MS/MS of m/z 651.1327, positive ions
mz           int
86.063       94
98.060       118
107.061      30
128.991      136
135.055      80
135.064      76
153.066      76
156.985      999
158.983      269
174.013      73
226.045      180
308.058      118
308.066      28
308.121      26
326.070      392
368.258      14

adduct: [2M+H]+
neutral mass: 325.0629
formula: C14H13ClFN3O3
fragments: 326.070 C14H14ClFN3O3+; 156.985 C7H3ClFO+; 153.066 C7H9N2O2+; 135.055 C7H7N2O+; 98.060 C5H8NO+
smiles: O=C(NC1COCC1Oc1cn[nH]c1)c1cccc(F)c1Cl
instrument: Bruker timsTOF Pro 2
collision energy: 60 eV
ccs: 236.2
